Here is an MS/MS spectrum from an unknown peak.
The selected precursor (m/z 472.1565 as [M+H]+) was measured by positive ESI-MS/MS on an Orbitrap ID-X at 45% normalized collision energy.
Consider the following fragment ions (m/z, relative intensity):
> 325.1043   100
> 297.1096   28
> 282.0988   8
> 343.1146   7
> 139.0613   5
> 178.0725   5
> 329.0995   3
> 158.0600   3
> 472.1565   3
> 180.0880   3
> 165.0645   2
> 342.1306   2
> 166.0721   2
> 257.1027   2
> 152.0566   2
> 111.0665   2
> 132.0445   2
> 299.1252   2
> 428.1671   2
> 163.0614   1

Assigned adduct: [M+H]+. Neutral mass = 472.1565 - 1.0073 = 471.1492 Da.
A 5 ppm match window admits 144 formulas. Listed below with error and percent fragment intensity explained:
C22H26N5O3PS -0.4 ppm, 100%
C21H22FN7O3S +0.7 ppm, 100%
C20H29N3O6S2 -1.2 ppm, 99%
C20H21N7O7 -2.2 ppm, 100%
Parsimony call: C20H21N7O7 (-2.2 ppm, RDBE 14) beats C22H26N5O3PS, which covers the fragments equally but needs more heteroatom kinds.
Subformula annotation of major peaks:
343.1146 C15H15N6O4+, loss of pyroglutamic acid (C5H7NO3)
325.1043 C15H13N6O3+, loss of C5H9NO4
297.1096 C14H13N6O2+, loss of C6H9NO5
282.0988 C14H12N5O2+, loss of C6H10N2O5
178.0725 C7H8N5O+, loss of C13H14N2O6
139.0613 C5H7N4O+, loss of C15H15N3O6
Match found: C20H21N7O7 / Nc1nc(=O)c2c([nH]1)NCC1CN(c3ccc(C(=O)NC(CCC(=O)O)C(=O)O)cc3)C(=O)N21
